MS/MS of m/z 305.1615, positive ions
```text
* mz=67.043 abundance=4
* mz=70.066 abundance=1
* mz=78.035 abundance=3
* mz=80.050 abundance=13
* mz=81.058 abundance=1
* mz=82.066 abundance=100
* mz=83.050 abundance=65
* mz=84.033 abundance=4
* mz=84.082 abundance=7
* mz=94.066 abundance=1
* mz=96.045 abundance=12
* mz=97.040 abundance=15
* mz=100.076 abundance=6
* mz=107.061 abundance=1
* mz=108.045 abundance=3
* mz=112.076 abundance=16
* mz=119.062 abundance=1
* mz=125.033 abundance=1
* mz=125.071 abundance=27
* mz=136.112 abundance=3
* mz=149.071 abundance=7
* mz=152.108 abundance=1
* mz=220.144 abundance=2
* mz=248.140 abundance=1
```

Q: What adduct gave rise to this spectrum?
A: [M+H]+
Q: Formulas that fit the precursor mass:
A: C10H23F3N4OS (-0.8 ppm), C15H20N4O3 (+2.2 ppm), C13H22F2N4S (+3.0 ppm), C13H17FN8 (-5.9 ppm), C15H23ClF2N2 (+8.0 ppm); 20 CHNOPSFCl formulas within 10 ppm
Q: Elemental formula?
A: C15H20N4O3
Q: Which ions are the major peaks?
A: 125.071 C6H9N2O+, 112.076 C6H10NO+, 97.040 C4H5N2O+, 96.045 C5H6NO+, 84.082 C5H10N+, 83.050 C5H7O+, 82.066 C5H8N+, 80.050 C5H6N+
Q: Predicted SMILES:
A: Cc1nonc1CC(=O)NC1C2CN(C(=O)C3(C)CC3)CC21
Q: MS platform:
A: Bruker timsTOF Pro 2
Q: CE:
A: 40 eV
Q: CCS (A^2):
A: 180.8
